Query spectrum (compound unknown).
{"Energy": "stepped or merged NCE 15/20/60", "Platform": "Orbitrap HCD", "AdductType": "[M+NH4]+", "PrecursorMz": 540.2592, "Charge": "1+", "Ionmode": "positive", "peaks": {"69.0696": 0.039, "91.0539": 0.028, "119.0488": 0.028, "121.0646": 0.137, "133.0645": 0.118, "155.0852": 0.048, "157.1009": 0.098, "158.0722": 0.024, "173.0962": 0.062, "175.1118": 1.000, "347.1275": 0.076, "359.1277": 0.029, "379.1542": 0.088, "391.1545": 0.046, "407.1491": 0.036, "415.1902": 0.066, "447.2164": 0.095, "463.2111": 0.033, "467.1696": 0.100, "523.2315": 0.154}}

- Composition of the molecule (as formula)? C30H34O8
- Deduced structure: COC(=O)C1(Cc2ccc(O)c(CC=C(C)C)c2)OC(=O)C(OC)=C1c1cc(O)c(O)c(CC=C(C)C)c1
